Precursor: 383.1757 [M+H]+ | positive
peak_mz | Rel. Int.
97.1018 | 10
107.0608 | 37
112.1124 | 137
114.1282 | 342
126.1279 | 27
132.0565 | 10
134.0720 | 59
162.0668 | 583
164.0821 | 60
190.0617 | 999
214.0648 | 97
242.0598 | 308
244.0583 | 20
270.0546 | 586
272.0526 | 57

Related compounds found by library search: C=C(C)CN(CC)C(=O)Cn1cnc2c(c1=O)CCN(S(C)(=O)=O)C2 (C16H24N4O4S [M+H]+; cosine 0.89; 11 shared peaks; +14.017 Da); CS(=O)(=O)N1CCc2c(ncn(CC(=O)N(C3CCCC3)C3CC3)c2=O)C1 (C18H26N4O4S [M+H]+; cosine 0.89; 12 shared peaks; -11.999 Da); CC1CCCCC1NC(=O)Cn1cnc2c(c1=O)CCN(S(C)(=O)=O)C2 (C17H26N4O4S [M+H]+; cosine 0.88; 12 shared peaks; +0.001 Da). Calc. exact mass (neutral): 382.1675. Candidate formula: C17H26N4O4S. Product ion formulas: 270.0546 C10H12N3O4S+, 190.0617 C9H8N3O2+, 162.0668 C8H8N3O+. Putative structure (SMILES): CC1CCCC(C)N1C(=O)Cn1cnc2c(c1=O)CCN(S(C)(=O)=O)C2. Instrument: Bruker timsTOF Pro 2. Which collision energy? 40 eV. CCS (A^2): 195.4.
